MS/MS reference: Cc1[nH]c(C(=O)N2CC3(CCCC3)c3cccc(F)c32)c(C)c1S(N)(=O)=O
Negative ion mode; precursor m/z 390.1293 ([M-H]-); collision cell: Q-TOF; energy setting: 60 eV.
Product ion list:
<peaks>
77.965 [99.4]
78.972 [42.2]
79.980 [100.0]
260.119 [7.6]
277.135 [14.8]
290.134 [9.7]
291.150 [12.2]
370.123 [6.2]
</peaks>
CCS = 205.5
